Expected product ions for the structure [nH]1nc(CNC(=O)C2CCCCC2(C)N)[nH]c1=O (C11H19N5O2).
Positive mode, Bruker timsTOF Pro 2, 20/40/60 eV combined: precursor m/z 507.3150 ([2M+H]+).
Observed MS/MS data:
strong (>30%): 254.1625
medium (5-30%): 95.0866 115.0590 115.0646 237.1366
weak (<5%): 67.0539 98.0355 139.0896 140.1066 141.0395
Collision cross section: 221.4
